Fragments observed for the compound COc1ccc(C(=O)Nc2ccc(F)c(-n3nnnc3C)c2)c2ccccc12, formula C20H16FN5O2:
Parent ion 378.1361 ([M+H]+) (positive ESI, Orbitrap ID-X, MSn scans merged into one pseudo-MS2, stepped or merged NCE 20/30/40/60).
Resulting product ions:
dominant (>30%): 185.0598 [C12H9O2+] | intermediate (5-30%): 114.0464, 175.0754, 142.0413, 157.0648 [C11H9O+], 145.0647 [C10H9O+], 128.0620, 127.0542 [C10H7+]
